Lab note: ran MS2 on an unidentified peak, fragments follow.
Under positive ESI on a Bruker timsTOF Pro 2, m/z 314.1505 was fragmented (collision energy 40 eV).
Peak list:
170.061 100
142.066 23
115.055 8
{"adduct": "[M+H]+", "neutral_mass": "313.1426", "precursor_ion": "C17H20N3O3+", "fragments": "170.061 C11H8NO+, 142.066 C10H8N+", "formula": "C17H19N3O3", "rdbe": "10", "groups": "amide, methoxy, benzene ring, pyridine, pyrrolidine", "smiles": "COC1CC(C(N)=O)N(C(=O)c2cccc3ccc(C)nc23)C1"}
